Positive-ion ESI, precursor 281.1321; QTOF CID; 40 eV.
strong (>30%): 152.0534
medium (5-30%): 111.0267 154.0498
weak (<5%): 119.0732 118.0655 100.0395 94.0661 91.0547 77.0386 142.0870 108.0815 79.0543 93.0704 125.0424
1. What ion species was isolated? [M+H]+
2. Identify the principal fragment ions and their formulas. 152.0534 C8H10NS+
3. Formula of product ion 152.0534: C8H10NS+
4. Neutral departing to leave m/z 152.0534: C6H11NO2
5. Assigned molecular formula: C14H20N2O2S
6. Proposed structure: CC1CC(N(C)Cc2nc3c(s2)CCCC3)C(=O)O1
